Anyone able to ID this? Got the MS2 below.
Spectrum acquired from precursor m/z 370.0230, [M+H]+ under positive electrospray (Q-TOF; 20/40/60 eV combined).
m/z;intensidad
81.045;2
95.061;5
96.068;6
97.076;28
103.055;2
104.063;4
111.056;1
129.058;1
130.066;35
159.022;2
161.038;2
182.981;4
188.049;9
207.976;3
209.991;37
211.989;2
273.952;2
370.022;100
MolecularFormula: C14H16BrN3O2S
Predicted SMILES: Cc1cnn(C)c1S(=O)(=O)N1CCc2cccc(Br)c2C1
